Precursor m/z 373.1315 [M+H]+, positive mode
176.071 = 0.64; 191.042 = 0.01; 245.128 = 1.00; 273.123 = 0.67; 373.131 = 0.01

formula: C18H20N4O3S
smiles: CC(=O)NCc1ccc(C(=O)N2CCCC2C(=O)Nc2nccs2)cc1
instrument: Orbitrap ID-X
collision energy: NCE 20%
